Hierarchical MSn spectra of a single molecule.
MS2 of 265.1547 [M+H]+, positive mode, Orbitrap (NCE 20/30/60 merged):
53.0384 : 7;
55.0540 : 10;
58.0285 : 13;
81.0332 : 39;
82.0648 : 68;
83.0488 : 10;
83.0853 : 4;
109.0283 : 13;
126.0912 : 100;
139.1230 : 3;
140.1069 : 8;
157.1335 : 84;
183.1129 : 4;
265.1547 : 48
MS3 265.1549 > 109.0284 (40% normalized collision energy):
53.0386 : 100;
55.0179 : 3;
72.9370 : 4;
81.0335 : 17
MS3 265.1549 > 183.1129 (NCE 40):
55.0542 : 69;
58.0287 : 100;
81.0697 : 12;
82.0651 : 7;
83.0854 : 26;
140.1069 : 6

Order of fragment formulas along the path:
C14H21N2O3+ -(C8H16N2O)-> C6H5O2+
C14H21N2O3+ -(C5H6O)-> C9H15N2O2+
Which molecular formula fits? C14H20N2O3. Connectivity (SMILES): O=C(Cc1ccoc1)N1CCC(CC(=O)NC)CC1.
